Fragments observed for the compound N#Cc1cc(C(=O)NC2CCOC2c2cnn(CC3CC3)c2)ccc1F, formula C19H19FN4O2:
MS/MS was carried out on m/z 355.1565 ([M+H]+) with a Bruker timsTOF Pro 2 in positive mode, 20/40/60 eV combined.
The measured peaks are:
**STRONG [above 30% of base peak]** 148.0200 [C8H3FNO+], 233.0729 [C12H10FN2O2+], 355.1572 [C19H20FN4O2+]
**MEDIUM [5-30%]** 120.0248 [C7H3FN+], 123.0920 [C7H11N2+], 283.0992 [C15H12FN4O+], 301.1102 [C15H14FN4O2+], 337.1469 [C19H18FN4O+]
